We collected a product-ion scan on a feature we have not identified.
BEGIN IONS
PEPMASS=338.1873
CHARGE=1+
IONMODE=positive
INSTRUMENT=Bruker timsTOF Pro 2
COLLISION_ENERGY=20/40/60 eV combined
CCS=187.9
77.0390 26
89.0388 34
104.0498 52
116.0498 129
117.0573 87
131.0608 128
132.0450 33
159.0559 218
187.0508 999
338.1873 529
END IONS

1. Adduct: [M+H]+
2. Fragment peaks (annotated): 187.0508 C10H7N2O2+, 159.0559 C9H7N2O+, 116.0498 C8H6N+
3. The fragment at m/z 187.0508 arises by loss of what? C10H17N
4. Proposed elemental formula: C20H23N3O2
5. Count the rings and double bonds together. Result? 11
6. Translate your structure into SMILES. O=C(c1ccc(-n2cc[nH]c2=O)cc1)N1CC(C2CC2)CC1C1CC1
